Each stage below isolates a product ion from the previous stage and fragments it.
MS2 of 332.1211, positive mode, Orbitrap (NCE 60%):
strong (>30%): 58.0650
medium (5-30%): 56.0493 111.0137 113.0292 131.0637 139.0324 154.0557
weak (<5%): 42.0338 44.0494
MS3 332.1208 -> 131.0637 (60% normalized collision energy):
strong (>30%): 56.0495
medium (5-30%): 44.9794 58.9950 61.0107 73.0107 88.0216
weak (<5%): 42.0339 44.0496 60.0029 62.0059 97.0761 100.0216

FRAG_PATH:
C12H22N5O2S2+ -(C7H11N3O2S)-> C5H11N2S+
adduct	[M+H]+
formula	C12H21N5O2S2
class	Azoles / Thiazoles
smiles	CNC(=C[N+](=O)[O-])NCCSCc1csc(CN(C)C)n1
name	Axid Ar
